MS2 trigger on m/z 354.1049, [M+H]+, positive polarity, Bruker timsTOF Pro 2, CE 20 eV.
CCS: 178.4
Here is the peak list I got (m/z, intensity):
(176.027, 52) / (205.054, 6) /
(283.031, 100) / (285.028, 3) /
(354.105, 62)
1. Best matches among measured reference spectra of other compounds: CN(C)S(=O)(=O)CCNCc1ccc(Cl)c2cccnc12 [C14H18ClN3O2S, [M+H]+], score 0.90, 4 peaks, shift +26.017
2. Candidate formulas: C14H16F5N3S (-2.5 ppm), C16H20ClN3O2S (+3.3 ppm), C22H12FN3O (+3.4 ppm), C12H18F2N3O5P (+6.8 ppm), C13H16ClN7O3 (-7.6 ppm); 96 CHNOPSFCl formulas within 10 ppm
3. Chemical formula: C16H20ClN3O2S
4. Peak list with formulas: 283.031 C12H12ClN2O2S+; 205.054 C11H10ClN2+; 176.027 C10H7ClN+
5. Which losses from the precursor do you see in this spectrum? C4H9N (pyrrolidine) to 283.031
6. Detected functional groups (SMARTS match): secondary amine, sulfonamide, benzene ring, pyridine, pyrrolidine, aryl chloride
7. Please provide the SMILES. O=S(=O)(CCNCc1ccc(Cl)c2cccnc12)N1CCCC1
